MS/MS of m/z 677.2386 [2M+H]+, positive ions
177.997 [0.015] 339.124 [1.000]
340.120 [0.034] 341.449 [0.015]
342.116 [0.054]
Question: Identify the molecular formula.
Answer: C13H18N6O3S
Question: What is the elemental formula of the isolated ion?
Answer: C26H37N12O6S2+
Question: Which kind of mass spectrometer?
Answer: Bruker timsTOF Pro 2
Question: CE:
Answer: 20 eV
Question: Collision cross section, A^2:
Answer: 235.8
